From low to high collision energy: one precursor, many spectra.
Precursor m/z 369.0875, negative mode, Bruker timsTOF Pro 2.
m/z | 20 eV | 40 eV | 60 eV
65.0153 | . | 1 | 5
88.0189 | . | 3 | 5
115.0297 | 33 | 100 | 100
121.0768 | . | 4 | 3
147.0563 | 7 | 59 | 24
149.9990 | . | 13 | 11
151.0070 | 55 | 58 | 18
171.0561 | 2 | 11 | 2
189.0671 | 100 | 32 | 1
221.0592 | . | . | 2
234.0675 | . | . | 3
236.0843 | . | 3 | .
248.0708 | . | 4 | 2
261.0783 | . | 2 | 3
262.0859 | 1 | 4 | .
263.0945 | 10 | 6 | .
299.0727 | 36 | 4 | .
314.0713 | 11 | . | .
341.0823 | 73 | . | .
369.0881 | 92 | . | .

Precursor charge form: [M-H]-. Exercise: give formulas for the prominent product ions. 263.0945 C15H11N4O-; 189.0671 C10H9N2O2-; 171.0561 C10H7N2O-; 147.0563 C8H7N2O-. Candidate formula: C17H15ClN6O2. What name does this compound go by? 2-chloro-N-(3-acetamido-4-methylphenyl)-4-(1H-1,2,3,4-tetrazol-1-yl)benzamide. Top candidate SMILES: CC(=O)Nc1cc(NC(=O)c2ccc(-n3cnnn3)cc2Cl)ccc1C.
